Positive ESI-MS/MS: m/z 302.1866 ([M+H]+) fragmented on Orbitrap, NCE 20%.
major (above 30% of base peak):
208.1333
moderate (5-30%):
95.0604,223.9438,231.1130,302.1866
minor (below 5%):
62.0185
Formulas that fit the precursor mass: C8H25FN7O2P (+0.6 ppm), C17H23N3O2 (+1.0 ppm), C10H23N9S (-1.3 ppm), C14H27ClF3N (+3.0 ppm), C12H24ClN7 (+3.8 ppm); 9 CHNOPSFCl formulas within 5 ppm. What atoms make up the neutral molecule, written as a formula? C17H23N3O2. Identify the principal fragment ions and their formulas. 231.1130 C13H15N2O2+, 208.1333 C12H18NO2+, 95.0604 C5H7N2+. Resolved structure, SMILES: O=C(Nc1ccncc1)C1CCCCC1C(=O)N1CCCC1.
